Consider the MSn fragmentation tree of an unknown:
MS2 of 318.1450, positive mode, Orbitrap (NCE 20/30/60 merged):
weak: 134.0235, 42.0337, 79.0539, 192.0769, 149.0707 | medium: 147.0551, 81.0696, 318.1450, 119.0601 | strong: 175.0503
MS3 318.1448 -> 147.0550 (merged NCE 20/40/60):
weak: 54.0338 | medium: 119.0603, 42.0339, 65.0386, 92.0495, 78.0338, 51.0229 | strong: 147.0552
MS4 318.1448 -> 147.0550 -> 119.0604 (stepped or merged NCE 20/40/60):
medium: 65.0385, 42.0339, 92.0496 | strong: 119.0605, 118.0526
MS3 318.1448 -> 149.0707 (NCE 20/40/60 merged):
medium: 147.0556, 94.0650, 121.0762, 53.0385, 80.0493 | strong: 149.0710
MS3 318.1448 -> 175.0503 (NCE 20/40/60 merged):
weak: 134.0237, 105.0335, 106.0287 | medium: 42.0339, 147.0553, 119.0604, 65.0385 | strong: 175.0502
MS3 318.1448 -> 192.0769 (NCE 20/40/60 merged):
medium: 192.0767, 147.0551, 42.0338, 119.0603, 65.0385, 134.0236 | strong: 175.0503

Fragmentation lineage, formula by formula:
C16H20N3O4+ -(C8H13NO3)-> C8H7N2O+ -(CO)-> C7H7N2+
C16H20N3O4+ -(C8H11NO3)-> C8H9N2O+
C16H20N3O4+ -(C7H13NO2)-> C9H7N2O2+
C16H20N3O4+ -(C7H10O2)-> C9H10N3O2+
{"adduct": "[M+H]+", "formula": "C16H19N3O4", "smiles": "Cn1cc(C(=O)NC2CCC(C(=O)O)CC2)c(-c2ccco2)n1"}
